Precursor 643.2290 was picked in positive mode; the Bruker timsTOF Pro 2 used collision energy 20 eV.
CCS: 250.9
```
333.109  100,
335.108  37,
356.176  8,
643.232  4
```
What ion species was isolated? [2M+Na]+
Mass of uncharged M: 310.1197
Best-fit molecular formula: C14H19ClN4O2
Formula, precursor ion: C28H38Cl2N8NaO4+
